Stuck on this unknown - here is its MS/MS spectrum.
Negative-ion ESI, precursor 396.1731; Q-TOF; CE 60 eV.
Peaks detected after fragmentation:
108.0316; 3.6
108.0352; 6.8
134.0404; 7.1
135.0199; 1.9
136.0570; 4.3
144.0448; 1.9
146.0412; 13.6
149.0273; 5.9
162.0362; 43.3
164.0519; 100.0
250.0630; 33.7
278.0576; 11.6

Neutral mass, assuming [M-H]-: 396.1731 + 1.0073 = 397.1804 Da.
A 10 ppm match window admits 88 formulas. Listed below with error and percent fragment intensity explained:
C22H24FN3O3 +0.5 ppm, 100%
C15H24FN9OS -1.2 ppm, 100%
C17H25ClFN7O +2.7 ppm, 100%
C16H25FN7O2P +3.1 ppm, 100%
C20H29FNO4P -3.6 ppm, 97%
Rather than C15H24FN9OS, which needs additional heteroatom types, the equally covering C22H24FN3O3 is selected (+0.5 ppm, RDBE 12).
Peak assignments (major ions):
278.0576 C15H8N3O3-, loss of C7H15F
164.0519 C9H7FNO-, loss of C13H16N2O2
162.0362 C9H5FNO-, loss of C13H18N2O2
146.0412 C9H5FN-, loss of C13H18N2O3
136.0570 C8H7FN-, loss of C14H16N2O3
134.0404 C8H5FN-, loss of C14H18N2O3
108.0316 C5H4N2O-, loss of C17H19FNO2
Substructure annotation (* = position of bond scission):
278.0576 *Oc1cccnc1NC(=O)c1cc2c(cc1*)NC(=O)CC2
164.0519 *c1cc2c(cc1F)NC(=O)CC2
162.0362 *c1cc2c(cc1F)NC(=O)CC2
108.0316 *Nc1ncccc1O*
Answer: C22H24FN3O3, O=C1CCc2cc(C(=O)Nc3ncccc3OCC3CCCCC3)c(F)cc2N1
